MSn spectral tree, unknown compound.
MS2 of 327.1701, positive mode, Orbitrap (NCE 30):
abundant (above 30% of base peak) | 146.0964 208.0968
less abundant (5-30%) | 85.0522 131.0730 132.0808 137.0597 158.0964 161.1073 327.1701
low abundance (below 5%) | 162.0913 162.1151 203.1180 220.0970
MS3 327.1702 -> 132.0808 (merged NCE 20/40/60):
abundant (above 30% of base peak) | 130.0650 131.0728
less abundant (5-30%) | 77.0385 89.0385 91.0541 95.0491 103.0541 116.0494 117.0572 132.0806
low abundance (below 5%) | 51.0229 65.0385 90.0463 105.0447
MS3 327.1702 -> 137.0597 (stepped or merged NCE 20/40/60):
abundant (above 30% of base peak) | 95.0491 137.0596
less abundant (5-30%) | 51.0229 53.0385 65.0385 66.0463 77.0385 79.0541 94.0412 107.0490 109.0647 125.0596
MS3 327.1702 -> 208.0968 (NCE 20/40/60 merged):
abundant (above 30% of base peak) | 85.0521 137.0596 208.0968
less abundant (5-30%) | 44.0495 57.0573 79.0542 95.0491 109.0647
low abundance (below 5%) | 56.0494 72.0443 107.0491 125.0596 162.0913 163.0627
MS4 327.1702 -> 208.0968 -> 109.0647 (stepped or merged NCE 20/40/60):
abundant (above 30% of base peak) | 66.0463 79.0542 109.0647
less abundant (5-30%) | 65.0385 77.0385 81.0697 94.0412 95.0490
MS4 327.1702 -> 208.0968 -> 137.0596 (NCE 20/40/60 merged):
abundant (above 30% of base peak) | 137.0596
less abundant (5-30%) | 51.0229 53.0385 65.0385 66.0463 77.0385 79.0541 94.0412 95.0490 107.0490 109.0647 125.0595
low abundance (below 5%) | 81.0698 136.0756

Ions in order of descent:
C19H23N2O3+ -(C10H13NO3)-> C9H10N+
C19H23N2O3+ -(C11H14N2O)-> C8H9O2+
C19H23N2O3+ -(C8H9N)-> C11H14NO3+ -(C4H5NO2)-> C7H9O+
C19H23N2O3+ -(C8H9N)-> C11H14NO3+ -(C3H5NO)-> C8H9O2+
adduct	[M+H]+
formula	C19H22N2O3
smiles	c12ccccc1CN(C(=O)COc1cccc(OC)c1)CCN2C
